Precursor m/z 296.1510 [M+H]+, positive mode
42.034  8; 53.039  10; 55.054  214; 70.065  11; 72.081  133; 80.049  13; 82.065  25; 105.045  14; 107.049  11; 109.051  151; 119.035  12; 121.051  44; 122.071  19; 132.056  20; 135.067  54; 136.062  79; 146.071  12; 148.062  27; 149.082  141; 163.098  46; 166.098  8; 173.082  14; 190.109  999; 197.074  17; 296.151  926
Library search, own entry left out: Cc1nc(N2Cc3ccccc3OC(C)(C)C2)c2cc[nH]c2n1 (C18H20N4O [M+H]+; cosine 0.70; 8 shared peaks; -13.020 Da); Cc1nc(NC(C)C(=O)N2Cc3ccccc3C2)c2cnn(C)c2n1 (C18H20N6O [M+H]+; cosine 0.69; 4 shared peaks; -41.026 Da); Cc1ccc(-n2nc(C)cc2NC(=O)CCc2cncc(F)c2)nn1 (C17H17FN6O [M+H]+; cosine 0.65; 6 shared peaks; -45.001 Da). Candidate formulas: C16H17N5O (+1.4 ppm), C12H22FNO6 (+2.1 ppm), C8H21N7O3S (+3.6 ppm), C14H22N3O2P (-4.2 ppm), C15H22ClN3O (-4.8 ppm); 10 CHNOPSFCl formulas within 5 ppm. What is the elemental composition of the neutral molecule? C16H17N5O. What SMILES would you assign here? CC1(C)CN(c2ncnc3[nH]ncc23)Cc2ccccc2O1. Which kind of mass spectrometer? Orbitrap ID-X. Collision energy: merged NCE 20/45/60.
